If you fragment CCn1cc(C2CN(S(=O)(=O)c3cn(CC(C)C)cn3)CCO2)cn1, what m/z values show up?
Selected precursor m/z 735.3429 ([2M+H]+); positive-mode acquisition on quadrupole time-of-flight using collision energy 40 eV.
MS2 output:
109.076 (3), 125.107 (4), 150.104 (2), 173.074 (7), 180.114 (81), 181.121 (74), 231.160 (7), 304.214 (34), 368.175 (100)
